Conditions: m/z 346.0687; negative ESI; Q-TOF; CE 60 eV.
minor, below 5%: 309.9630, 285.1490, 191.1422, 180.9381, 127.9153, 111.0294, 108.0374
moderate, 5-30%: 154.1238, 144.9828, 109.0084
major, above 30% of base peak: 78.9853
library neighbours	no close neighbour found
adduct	[M-H]-
formula	C15H19ClFNO3S
fragments	154.1238 C9H16NO-; 78.9853 CH3O2S-
smiles	O=C(CS(=O)(=O)c1ccc(F)c(Cl)c1)NC1CCCCCC1
